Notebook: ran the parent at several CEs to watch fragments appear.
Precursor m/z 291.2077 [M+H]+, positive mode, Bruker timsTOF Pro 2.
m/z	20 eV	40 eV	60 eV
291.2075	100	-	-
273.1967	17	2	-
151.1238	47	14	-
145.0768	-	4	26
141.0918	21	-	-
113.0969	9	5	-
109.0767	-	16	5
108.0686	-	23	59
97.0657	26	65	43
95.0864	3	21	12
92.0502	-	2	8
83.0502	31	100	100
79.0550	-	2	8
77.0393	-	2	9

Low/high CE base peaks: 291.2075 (C17H27N2O2+) / 83.0502 (C5H7O+).
- Product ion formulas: 273.1967 C17H25N2O+, 151.1238 C9H15N2+, 145.0768 C9H9N2+, 141.0918 C8H13O2+, 109.0767 C6H9N2+, 108.0686 C6H8N2+, 97.0657 C6H9O+, 95.0864 C7H11+
- Assigned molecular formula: C17H26N2O2
- Molecular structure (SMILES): c1ccc(NC(=O)C(C)C2CCOCC2)c(NCCC)c1
